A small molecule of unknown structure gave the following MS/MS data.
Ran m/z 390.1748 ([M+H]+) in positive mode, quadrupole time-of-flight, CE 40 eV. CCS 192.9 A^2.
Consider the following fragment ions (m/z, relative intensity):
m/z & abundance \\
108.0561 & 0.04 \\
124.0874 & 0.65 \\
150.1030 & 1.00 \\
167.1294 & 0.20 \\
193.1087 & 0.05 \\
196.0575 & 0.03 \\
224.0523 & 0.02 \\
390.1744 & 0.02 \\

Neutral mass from [M+H]+: 390.1748 - 1.0073 = 389.1675 Da.
Formula: C19H21F2N5O2, +3.1 ppm, RDBE 11 (one of 89 candidates at 10 ppm).
Product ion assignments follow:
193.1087 C9H13N4O+, loss of C10H9F2NO
167.1294 C8H15N4+, loss of C11H7F2NO2
150.1030 C8H12N3+, loss of C11H10F2N2O2
124.0874 C6H10N3+, loss of C13H12F2N2O2
108.0561 C5H6N3+, loss of C14H16F2N2O2
These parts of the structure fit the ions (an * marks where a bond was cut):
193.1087 *C(=O)NC(C)c1nnc2n1CCCC2
167.1294 *NC(C)c1nnc2n1CCCC2
150.1030 *C(C)c1nnc2n1CCCC2
124.0874 *c1nnc2n1CCCC2
What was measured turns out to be O=C(NC(C)c1nnc2n1CCCC2)C1CCN(c2ccc(F)c(F)c2)C1=O, i.e. C19H21F2N5O2.
Configuration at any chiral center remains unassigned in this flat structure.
